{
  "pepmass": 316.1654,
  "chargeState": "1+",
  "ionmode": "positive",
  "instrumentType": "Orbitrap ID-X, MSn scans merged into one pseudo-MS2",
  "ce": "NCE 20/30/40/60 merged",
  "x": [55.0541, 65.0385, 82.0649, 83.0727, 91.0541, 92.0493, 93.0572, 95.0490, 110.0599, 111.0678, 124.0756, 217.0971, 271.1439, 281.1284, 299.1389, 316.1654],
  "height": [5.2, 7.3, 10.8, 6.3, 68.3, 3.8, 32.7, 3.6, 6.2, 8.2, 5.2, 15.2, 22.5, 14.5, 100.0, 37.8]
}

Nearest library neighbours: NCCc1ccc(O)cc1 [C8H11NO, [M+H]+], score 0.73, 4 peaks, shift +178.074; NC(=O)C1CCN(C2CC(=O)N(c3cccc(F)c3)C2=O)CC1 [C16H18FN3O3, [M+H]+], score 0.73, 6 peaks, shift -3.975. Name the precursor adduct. [M+H]+. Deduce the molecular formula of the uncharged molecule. C17H21N3O3. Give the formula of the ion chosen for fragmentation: C17H22N3O3+. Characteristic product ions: 91.0541 = benzyl/tropylium. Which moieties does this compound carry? amide; imide; tertiary amine; benzene ring; piperidine. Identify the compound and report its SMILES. C1C(=O)N(Cc2ccccc2)C(=O)C1N1CCC(C(N)=O)CC1. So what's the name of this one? 1-(1-benzyl-2,5-dioxopyrrolidin-3-yl)piperidine-4-carboxamide.
